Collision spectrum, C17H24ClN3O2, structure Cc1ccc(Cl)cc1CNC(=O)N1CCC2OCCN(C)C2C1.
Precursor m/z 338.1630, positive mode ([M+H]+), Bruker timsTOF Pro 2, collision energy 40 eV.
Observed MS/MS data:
82.0660:21[C5H8N+] 84.0815:19[C5H10N+] 86.0606:8[C4H8NO+] 88.0765:25[C4H10NO+] 112.0762:16[C6H10NO+] 126.0918:100[C7H12NO+] 128.1076:31[C7H14NO+] 138.0919:62[C8H12NO+] 139.0315:58[C8H8Cl+] 155.1187:20[C8H15N2O+] 157.1341:41[C8H17N2O+] 183.1132:74[C9H15N2O2+]
Ion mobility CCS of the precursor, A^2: 177.6
